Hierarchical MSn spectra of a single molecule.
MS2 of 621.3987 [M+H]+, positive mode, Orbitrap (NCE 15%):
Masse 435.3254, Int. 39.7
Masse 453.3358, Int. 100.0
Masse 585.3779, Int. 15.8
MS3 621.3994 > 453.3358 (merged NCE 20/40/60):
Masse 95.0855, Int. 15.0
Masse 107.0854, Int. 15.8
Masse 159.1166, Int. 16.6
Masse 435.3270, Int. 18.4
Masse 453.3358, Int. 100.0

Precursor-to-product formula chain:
C35H57O9+ -(C5H12O6)-> C30H45O3+
1. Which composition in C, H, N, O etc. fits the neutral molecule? C35H56O9
2. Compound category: Lipids and lipid-like molecules > Steroids and steroid derivatives > Steroidal glycosides
3. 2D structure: CC1CC2OC3(OC2C(C)(C)O)C1C1(C)CCC24CC25CCC(OC2OCC(O)C(O)C2O)C(C)(C)C5CCC4C1(C)C3O
4. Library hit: Cimigenol 3-O-beta-D-xylopyranoside
5. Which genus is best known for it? Actaea
